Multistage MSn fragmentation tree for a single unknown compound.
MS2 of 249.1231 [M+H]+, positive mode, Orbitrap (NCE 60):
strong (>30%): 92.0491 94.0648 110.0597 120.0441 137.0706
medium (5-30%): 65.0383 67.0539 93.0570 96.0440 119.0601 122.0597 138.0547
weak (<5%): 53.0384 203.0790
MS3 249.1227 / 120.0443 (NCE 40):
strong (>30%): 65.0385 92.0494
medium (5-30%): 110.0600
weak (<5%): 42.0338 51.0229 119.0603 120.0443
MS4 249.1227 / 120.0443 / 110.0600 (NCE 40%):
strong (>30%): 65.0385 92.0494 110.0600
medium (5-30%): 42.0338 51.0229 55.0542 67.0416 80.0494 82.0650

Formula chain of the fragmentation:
C13H17N2O3+, minus C6H11NO2 gives C7H6NO+
- MolecularFormula: C13H16N2O3
- What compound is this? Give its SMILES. Cc1ccc(C(=O)NC2CCC(C(=O)O)C2)cn1
